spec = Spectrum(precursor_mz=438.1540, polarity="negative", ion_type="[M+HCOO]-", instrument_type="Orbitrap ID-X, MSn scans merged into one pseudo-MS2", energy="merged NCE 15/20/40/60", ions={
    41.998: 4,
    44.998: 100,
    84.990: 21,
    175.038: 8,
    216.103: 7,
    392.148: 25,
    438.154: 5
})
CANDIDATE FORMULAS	C21H22F3NO3 (+1.6 ppm), C11H20F5N7O3 (+2.6 ppm), C17H21F2N7S (+2.7 ppm), C23H23NO5 (-4.6 ppm); 60 CHNOPSFCl formulas within 5 ppm
FORMULA	C21H22F3NO3
DIAGNOSTIC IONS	41.998 = cyanate
SMILES	O=C(Cc1ccc(OC(F)(F)F)cc1)NC1CCC(O)(c2ccccc2)CC1
